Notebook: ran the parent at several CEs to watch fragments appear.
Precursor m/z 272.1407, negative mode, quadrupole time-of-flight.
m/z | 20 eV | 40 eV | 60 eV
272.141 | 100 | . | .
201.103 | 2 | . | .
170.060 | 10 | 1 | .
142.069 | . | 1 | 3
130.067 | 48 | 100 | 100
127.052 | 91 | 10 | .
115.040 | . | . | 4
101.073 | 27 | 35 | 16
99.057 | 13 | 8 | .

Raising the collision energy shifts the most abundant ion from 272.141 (C15H18N3O2-) to 130.067 (C9H8N-).
Q: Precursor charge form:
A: [M-H]-
Q: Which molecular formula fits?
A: C15H19N3O2
Q: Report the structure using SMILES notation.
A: CCNC(=O)CNC(=O)Cn1cc(C)c2ccccc21
